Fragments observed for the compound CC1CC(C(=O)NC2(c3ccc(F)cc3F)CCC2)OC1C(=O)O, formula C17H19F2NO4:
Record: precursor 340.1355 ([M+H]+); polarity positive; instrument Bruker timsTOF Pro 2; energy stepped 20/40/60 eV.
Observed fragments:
{83.049   43 C5H7O+; 100.076   35 C5H10NO+; 101.060   22 C5H9O2+; 127.036   68 C7H5F2+; 128.071   59 C6H10NO2+; 139.036   24 C8H5F2+; 167.067   58 C10H9F2+; 174.077   100 C7H12NO4+}
Ion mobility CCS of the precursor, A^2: 174.6
